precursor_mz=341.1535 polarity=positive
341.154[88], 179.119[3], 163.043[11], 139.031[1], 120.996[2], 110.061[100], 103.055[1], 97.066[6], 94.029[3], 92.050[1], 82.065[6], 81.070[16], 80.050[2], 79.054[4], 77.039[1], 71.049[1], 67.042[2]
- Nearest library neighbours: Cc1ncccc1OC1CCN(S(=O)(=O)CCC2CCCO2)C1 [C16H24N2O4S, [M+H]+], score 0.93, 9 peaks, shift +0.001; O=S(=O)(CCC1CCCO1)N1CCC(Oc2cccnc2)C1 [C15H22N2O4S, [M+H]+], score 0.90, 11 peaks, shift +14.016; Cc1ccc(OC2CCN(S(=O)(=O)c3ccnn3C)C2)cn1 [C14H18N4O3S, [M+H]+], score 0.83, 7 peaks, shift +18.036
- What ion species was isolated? [M+H]+
- Which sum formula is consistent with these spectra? C16H24N2O4S
- The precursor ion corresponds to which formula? C16H25N2O4S+
- Major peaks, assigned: 163.043 C6H11O3S+; 110.061 C6H8NO+; 81.070 C6H9+
- Give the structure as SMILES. Cc1ccc(OC2CCN(S(=O)(=O)CCC3CCCO3)C2)cn1
- Compound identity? 2-methyl-5-({1-[2-(oxolan-2-yl)ethanesulfonyl]pyrrolidin-3-yl}oxy)pyridine
- Which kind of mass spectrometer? Bruker timsTOF Pro 2
- Energy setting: 20/40/60 eV combined
- CCS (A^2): 178.7
